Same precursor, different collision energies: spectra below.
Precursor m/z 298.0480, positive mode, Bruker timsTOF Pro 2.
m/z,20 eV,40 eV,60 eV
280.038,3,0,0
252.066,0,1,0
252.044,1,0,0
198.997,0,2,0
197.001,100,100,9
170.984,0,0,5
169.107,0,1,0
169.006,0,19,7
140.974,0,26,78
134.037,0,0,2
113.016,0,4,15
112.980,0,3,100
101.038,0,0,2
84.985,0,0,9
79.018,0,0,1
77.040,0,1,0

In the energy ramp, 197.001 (C9H6ClO3+) starts as the base peak and 112.980 (C5H2ClO+) ends as it.
{"adduct": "[M+H]+", "formula": "C13H12ClNO5", "smiles": "C1COc2c(Cl)cc(C(=O)NC3(C(=O)O)CC3)cc2O1"}
